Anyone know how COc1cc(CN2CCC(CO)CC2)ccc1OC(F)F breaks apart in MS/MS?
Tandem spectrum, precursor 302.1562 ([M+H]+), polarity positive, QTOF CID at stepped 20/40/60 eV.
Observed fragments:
strong (>30%): 137.061 187.058 302.157
medium (5-30%): 94.042 122.037
